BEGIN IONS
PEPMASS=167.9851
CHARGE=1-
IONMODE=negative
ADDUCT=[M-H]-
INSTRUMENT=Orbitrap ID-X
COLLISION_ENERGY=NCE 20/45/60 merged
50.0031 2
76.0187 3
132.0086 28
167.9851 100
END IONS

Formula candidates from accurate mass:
C6H4NO3P (-3.0 ppm), C7H4ClNO2 (-4.0 ppm)
Neutral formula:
C7H4ClNO2
Ontology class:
Benzoxazoles / Benzoxazolones
Enter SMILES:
O=c1[nH]c2cc(Cl)ccc2o1
Identify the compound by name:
chlorzoxazone
